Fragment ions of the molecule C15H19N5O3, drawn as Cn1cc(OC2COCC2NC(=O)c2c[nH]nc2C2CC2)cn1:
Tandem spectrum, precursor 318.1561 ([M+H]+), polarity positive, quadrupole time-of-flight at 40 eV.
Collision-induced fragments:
**s (> 30 %)** 80.0501 107.0612 135.0562
**m (5–30 %)** 108.0452 204.1143
**w (≤ 5 %)** 99.0564 184.1090
Collision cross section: 168.3
